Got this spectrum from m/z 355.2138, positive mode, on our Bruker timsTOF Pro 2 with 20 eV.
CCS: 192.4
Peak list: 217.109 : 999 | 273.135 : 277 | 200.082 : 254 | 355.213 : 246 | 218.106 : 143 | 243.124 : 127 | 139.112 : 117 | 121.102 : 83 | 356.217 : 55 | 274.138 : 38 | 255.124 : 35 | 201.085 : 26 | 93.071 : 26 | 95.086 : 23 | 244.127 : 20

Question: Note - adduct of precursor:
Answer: [M+H]+
Question: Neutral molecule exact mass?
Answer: 354.2056
Question: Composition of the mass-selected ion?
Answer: C20H27N4O2+
Question: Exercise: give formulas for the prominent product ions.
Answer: 273.135 C14H17N4O2+; 243.124 C13H15N4O+; 218.106 C12H14N2O2+; 217.109 C11H13N4O+; 200.082 C11H10N3O+
Question: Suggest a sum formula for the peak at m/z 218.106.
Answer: C12H14N2O2+
Question: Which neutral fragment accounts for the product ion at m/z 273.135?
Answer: C6H10
Question: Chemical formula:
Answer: C20H26N4O2
Question: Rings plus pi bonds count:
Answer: 10
Question: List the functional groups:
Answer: amide, aniline nitrogen, benzene ring, pyrazole
Question: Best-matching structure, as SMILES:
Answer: C(=O)(NC1CCOC2(CCCC2)C1)c1cccc(Nc2cnn(C)c2)c1
